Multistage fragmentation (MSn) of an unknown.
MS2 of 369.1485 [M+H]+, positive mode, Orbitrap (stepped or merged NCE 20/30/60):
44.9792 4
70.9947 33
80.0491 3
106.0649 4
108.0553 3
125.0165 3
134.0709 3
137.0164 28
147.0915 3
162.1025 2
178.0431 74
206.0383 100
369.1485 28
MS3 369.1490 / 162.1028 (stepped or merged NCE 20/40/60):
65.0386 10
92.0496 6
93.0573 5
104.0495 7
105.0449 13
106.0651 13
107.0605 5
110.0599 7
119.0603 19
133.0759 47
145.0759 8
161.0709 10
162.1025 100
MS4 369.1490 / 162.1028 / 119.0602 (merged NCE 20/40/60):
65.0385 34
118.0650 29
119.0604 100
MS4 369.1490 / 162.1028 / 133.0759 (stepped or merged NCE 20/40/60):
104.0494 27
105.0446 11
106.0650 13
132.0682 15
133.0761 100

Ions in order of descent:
C18H21N6OS+, minus C9H9N3OS gives C9H12N3+, minus C2H5N gives C7H7N2+
C18H21N6OS+, minus C9H9N3OS gives C9H12N3+, minus CH3N gives C8H9N2+
{"formula": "C18H20N6OS", "smiles": "Cc1nc(-c2cnn(C)c2)sc1C(=O)N1CCNCC1c1cccnc1", "name": "1-[4-methyl-2-(1-methyl-1H-pyrazol-4-yl)-1,3-thiazole-5-carbonyl]-2-(pyridin-3-yl)piperazine"}
